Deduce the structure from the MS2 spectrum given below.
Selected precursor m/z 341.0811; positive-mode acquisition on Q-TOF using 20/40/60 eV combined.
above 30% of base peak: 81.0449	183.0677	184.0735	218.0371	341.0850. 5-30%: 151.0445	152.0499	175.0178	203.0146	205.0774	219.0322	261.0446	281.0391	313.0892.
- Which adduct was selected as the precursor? [M+H]+
- Neutral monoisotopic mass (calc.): 340.0727
- Formula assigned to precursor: C17H14ClN4O2+
- Fragmentation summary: 313.0892 C16H14ClN4O+; 261.0446 C13H10ClN2O2+; 152.0499 C11H6N+; 151.0445 C11H5N+; 81.0449 C4H5N2+
- Give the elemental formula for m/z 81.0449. C4H5N2+
- Which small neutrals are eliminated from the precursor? CO (carbon monoxide) to 313.0892
- State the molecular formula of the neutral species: C17H13ClN4O2
- Number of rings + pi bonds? 13
- Detected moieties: amide; methoxy; benzene ring; pyridine; aryl chloride
- Connectivity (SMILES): c1cc(C(=O)Nc2ccc(-c3ccc(OC)c(Cl)c3)cn2)cnn1
